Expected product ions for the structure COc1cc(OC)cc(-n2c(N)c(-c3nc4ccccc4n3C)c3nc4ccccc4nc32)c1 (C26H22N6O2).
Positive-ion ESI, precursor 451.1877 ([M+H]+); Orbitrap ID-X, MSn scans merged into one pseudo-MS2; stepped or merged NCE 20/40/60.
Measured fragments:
65.038 172
133.076 497 C8H9N2+
260.069 241
283.085 328
298.109 495 C18H12N5+
303.088 239 C17H11N4O2+
318.111 354 C18H14N4O2+
451.188 999 C26H23N6O2+
